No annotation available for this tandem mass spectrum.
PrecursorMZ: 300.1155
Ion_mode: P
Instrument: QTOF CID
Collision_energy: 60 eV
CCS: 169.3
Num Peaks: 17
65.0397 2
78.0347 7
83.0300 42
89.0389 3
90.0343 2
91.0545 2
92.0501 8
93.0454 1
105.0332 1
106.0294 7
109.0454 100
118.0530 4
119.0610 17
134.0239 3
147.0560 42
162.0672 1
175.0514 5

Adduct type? [M+H]+. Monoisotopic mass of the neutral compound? 299.1070. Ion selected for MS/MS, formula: C16H15FN3O2+. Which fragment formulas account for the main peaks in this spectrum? 175.0514 C9H7N2O2+; 118.0530 C7H6N2+; 109.0454 C7H6F+; 89.0389 C7H5+. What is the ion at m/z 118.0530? C7H6N2+. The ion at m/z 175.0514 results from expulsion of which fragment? C7H8FN. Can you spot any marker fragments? 109.0454 = fluorobenzyl. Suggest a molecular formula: C16H14FN3O2. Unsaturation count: 11. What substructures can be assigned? amide; benzene ring; furan; pyrazole; aryl fluoride. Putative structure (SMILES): Cn1cc(C(=O)NCc2cccc(F)c2)c(-c2ccoc2)n1.
